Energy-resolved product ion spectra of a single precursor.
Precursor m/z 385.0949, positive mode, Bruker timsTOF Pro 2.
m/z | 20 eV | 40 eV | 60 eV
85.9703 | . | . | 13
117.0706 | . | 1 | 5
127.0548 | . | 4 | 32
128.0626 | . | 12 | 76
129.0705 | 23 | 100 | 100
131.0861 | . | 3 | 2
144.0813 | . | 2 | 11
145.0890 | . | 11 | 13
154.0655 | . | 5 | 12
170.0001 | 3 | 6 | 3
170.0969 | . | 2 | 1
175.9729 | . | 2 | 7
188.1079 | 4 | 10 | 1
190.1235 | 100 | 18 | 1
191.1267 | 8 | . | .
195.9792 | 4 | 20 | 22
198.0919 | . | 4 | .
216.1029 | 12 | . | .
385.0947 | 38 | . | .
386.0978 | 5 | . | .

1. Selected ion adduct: [M+H]+
2. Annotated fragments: 216.1029 C13H14NO2+; 195.9792 C4HF3N3OS+; 190.1235 C12H16NO+; 154.0655 C11H8N+; 144.0813 C10H10N+
3. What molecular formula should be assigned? C16H15F3N4O2S
4. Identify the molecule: N-[5-(trifluoromethyl)-1,3,4-thiadiazol-2-yl]-2,3-dihydrospiro[indene-1,2'-morpholine]-4'-carboxamide
5. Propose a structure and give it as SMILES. O=C(Nc1nnc(C(F)(F)F)s1)N1CCOC2(CCc3ccccc32)C1
